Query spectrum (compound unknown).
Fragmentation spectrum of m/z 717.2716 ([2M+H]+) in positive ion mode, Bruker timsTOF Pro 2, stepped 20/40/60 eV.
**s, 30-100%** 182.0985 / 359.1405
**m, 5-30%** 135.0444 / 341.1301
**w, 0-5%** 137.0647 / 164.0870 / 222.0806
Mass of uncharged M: 358.1329. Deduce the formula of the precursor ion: C38H39F2N4O8+. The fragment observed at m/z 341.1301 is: C19H18FN2O3+. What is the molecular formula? C19H19FN2O4. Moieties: carboxylic acid, urea, benzene ring, morpholine, aryl fluoride. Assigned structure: O=C(O)c1cccc(CNC(=O)N2CCOC(c3ccc(F)cc3)C2)c1.
